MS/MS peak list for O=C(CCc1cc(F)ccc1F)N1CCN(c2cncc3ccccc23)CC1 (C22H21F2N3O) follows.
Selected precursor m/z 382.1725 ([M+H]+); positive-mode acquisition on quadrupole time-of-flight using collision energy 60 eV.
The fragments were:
101.0390 (435, C8H5+), 121.0455 (601), 127.0360 (534, C7H5F2+), 130.0658 (278), 141.0518 (683, C8H7F2+), 157.0769 (740), 169.0767 (233), 171.0927 (999)
Collision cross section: 181.9
